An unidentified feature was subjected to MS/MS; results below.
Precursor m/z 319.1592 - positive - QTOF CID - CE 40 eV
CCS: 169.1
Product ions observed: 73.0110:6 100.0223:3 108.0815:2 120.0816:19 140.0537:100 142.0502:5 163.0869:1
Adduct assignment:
[M+H]+
Q: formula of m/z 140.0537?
C7H10NS+
m/z 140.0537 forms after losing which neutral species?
C9H13N3O
Write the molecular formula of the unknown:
C16H22N4OS
What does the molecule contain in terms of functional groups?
urea, pyridine, thiazole
Canonical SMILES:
Cc1cnc(C(C)(C)NC(=O)NCC(C)c2ccncc2)s1
